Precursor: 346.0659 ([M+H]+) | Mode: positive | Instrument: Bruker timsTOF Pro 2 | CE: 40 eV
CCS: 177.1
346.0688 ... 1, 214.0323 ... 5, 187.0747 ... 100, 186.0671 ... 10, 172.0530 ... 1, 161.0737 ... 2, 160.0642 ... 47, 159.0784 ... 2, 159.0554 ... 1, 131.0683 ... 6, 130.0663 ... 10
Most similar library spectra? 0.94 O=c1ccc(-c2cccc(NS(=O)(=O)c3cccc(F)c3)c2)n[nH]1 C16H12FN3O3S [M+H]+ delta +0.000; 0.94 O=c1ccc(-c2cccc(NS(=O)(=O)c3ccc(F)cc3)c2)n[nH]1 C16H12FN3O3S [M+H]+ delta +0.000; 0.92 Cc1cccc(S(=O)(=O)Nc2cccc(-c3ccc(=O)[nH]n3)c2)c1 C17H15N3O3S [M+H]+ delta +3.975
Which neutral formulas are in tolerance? C16H9F6NO (-0.6 ppm), C16H12FN3O3S (+0.8 ppm), C18H13ClFNO3 (+5.3 ppm), C16H12F5NS (-7.1 ppm); 105 CHNOPSFCl formulas within 10 ppm
What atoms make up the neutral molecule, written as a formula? C16H12FN3O3S
Annotated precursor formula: C16H13FN3O3S+
Can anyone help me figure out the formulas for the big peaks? 214.0323 C12H8NOS+
Loss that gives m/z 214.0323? C4H5FN2O2
Candidate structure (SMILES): O=c1ccc(-c2cccc(NS(=O)(=O)c3ccccc3F)c2)n[nH]1
